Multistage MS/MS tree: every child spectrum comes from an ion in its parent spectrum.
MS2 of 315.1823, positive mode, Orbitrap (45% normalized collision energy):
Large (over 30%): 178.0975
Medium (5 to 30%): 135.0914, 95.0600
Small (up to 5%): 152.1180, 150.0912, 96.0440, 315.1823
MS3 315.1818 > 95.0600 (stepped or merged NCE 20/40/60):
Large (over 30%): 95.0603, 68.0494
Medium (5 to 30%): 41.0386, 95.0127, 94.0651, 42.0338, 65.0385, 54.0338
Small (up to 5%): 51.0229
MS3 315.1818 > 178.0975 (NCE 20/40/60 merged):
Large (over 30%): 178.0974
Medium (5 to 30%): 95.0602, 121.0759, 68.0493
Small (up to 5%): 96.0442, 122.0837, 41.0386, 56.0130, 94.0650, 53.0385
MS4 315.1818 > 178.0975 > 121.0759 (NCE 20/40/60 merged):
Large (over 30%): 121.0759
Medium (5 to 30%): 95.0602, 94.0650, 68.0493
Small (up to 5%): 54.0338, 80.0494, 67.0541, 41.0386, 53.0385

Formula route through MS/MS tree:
C17H23N4O2+ -(C12H16N2O2)-> C5H7N2+
C17H23N4O2+ -(C8H11NO)-> C9H12N3O+ -(C2H3NO)-> C7H9N2+
{"adduct": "[M+H]+", "formula": "C17H22N4O2", "smiles": "CCOc1ccc(NC(=O)N2CC(Cn3cc(C)cn3)C2)cc1"}
